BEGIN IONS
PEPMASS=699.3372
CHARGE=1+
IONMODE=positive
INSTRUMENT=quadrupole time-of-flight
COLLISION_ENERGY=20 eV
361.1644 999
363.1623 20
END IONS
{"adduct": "[2M+Na]+", "formula": "C19H22N4O2", "fragments": "361.1644 C19H22N4NaO2+"}
